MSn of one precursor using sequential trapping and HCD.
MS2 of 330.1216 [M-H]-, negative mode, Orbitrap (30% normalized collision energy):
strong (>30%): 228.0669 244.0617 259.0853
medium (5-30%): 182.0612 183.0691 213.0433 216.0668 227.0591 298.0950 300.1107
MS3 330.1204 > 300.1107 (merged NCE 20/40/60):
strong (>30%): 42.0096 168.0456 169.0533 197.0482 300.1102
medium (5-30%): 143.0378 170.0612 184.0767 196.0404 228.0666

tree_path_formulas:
C15H16N5O4- -(CH2O)-> C14H14N5O3-
Elemental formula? C15H17N5O4
Elucidated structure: COC(=O)C1=C(C)Nc2nnnn2C1c1ccc(OC)cc1OC
